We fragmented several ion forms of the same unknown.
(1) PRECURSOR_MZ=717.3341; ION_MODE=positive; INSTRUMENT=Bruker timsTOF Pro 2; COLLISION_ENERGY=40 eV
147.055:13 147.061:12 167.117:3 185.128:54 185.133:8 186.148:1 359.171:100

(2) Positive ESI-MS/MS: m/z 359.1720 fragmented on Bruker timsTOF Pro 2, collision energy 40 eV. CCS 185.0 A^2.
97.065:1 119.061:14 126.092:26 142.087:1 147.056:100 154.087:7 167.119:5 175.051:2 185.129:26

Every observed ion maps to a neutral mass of 358.1634 from 717.3341 as [2M+H]+; 358.1647 from 359.1720 as [M+H]+.
Formula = C18H22N4O4
Fragments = from the [M+H]+ precursor, 185.129 C9H17N2O2+; 154.087 C8H12NO2+; 147.056 C8H7N2O+; 126.092 C7H12NO+; 119.061 C7H7N2+
Smiles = CNC(=O)C12CCOCC1CN(C(=O)Cn1c(=O)[nH]c3ccccc31)C2
